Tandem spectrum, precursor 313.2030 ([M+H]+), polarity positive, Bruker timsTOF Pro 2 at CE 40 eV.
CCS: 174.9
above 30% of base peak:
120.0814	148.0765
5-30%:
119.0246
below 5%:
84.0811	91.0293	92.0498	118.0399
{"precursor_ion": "C18H25N4O+", "formula": "C18H24N4O", "groups": "amide; pyridine; piperidine; pyrazole", "smiles": "Cc1cnn(C2CCCN(C(=O)CCCc3ccccn3)C2)c1"}
